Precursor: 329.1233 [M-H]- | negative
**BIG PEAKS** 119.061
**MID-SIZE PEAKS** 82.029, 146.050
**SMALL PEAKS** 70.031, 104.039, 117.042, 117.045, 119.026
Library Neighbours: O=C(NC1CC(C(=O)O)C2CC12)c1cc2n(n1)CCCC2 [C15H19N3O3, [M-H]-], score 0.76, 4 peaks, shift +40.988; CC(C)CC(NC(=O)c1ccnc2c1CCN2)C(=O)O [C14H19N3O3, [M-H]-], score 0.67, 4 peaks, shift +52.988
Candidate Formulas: C14H17F3N4O2 (+0.7 ppm), C12H22F3N2O3P (-4.4 ppm), C10H22N2O10 (+9.5 ppm); 58 CHNOPSFCl formulas within 10 ppm
Formula: C14H17F3N4O2
Precursor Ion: C14H16F3N4O2-
Fragments: 119.061 C7H7N2-; 117.045 C7H5N2-; 82.029 C4H4NO-; 70.031 C3H4NO-
Smiles: O=C1CN(C(=O)C2CCCc3[nH]ncc32)CCN1CC(F)(F)F
Name: 4-(4,5,6,7-tetrahydro-1H-indazole-4-carbonyl)-1-(2,2,2-trifluoroethyl)piperazin-2-one
Instrument: Bruker timsTOF Pro 2
Collision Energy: 60 eV
Ccs: 172.3
